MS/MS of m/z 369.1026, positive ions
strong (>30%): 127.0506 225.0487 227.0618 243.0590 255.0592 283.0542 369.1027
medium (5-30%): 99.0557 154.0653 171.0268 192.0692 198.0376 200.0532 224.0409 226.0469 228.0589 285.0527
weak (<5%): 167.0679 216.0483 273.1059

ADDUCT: [M+H]+
CANDIDATE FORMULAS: C18H13F5N2O (+1.4 ppm), C18H16N4O3S (+2.7 ppm), C14H19ClF6O2 (-6.7 ppm); 140 CHNOPSFCl formulas within 10 ppm
FORMULA: C18H16N4O3S
PRECURSOR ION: C18H17N4O3S+
SMILES: Cc1sc2ncn(CC(=O)N3CCNC3=O)c(=O)c2c1-c1ccccc1
INSTRUMENT: Bruker timsTOF Pro 2
COLLISION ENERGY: 20/40/60 eV combined
CCS: 190.0
